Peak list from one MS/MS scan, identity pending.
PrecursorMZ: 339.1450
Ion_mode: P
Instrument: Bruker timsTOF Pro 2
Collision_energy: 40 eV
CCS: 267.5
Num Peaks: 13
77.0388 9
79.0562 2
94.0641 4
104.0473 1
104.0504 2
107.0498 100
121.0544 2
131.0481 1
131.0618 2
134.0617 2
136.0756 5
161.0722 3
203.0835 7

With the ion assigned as [M+H]+, the free molecule has mass 339.1450 - 1.0073 = 338.1377.
Filtering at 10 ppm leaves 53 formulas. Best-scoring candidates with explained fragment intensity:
C18H18N4O3 -0.5 ppm, 100%
C12H19N8O2P +2.6 ppm, 100%
C15H19FN4O4 -3.9 ppm, 100%
C11H15FN10O2 +4.1 ppm, 100%
Candidate C18H18N4O3 preferred (-0.5 ppm, RDBE 12); candidates such as C12H19N8O2P achieve the same coverage only with more heteroatom kinds.
Fragments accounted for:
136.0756 C8H10NO+, loss of C10H9N3O2
107.0498 C7H7O+, loss of C11H12N4O2
77.0388 C6H5+, loss of C12H14N4O3; phenyl
Portions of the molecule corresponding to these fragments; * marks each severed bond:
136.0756 *NC(*)c1ccccc1OC
107.0498 *c1ccccc1OC
77.0388 *c1ccccc1
Final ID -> c1cccc(NC(=O)NC(c2noc(C)n2)c2ccccc2OC)c1 | C18H18N4O3
